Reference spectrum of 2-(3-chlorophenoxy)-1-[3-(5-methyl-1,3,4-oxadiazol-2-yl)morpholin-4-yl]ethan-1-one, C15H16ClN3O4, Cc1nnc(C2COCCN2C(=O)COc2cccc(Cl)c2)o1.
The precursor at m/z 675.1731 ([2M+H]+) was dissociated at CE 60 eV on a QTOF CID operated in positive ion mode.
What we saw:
Strong [above 30% of base peak]: 141.012 [C7H6ClO+],254.058 [C12H13ClNO3+] | Medium [5-30%]: 86.062 [C4H8NO+],127.065,74.060 [C3H8NO+],98.062,338.090 [C15H17ClN3O4+]
CCS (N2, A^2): 241.2
